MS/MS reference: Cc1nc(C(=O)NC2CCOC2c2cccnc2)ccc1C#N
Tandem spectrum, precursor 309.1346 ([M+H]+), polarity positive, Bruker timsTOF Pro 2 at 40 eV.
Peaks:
>30%	117.0451 [C7H5N2+], 120.0809 [C8H10N+]
5-30%	90.0345 [C6H4N+], 92.0500 [C6H6N+], 106.0292 [C6H4NO+], 118.0656 [C8H8N+], 119.0621 [C7H7N2+], 130.0655 [C9H8N+], 145.0401 [C8H5N2O+], 148.0761 [C9H10NO+], 173.0714 [C10H9N2O+], 191.0821 [C10H11N2O2+]
CCS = 181.7
